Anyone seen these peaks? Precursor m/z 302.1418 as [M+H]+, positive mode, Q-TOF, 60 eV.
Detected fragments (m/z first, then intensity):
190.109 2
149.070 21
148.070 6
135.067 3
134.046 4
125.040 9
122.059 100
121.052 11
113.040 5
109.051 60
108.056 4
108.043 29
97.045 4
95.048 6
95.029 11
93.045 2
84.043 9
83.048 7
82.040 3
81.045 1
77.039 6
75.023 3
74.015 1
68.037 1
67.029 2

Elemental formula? C15H16FN5O
What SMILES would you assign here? C(C)(CNc1cc(C)nc2ncnn12)Oc1cccc(F)c1
